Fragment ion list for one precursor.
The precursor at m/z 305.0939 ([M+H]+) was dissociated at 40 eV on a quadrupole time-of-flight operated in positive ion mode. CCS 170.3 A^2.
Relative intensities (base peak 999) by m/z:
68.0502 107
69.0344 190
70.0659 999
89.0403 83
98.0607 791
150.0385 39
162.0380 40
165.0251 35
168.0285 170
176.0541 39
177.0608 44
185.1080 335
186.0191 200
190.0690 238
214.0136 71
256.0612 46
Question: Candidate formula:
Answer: C13H15F3N2OS
Question: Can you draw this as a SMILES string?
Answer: Cc1ccc(NC(=O)C2CCNC2)c(SC(F)(F)F)c1
Question: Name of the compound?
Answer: N-{4-methyl-2-[(trifluoromethyl)sulfanyl]phenyl}pyrrolidine-3-carboxamide
